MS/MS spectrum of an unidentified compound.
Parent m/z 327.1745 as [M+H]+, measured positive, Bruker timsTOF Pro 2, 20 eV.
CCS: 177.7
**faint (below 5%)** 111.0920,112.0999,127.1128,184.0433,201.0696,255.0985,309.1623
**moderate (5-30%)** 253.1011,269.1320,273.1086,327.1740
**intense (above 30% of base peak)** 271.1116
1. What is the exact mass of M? 326.1664
2. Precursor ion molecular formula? C16H27N2O3S+
3. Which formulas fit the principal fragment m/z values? 271.1116 C12H19N2O3S+, 269.1320 C13H21N2O2S+, 253.1011 C12H17N2O2S+
4. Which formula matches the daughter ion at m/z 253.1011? C12H17N2O2S+
5. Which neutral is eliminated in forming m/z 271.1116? C4H8
6. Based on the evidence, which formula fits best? C16H26N2O3S
7. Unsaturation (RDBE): 5
8. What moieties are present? secondary amine, sulfonamide, benzene ring
9. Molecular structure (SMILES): CC1(C)CC(NCCNS(=O)(=O)c2ccccc2)C(C)(C)O1
